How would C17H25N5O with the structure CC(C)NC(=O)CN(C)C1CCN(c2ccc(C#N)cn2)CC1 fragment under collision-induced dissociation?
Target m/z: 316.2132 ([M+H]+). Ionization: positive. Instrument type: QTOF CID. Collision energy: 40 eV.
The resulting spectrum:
84.081:17 103.029:6 105.045:2 130.041:3 132.056:100 158.072:24 186.103:21
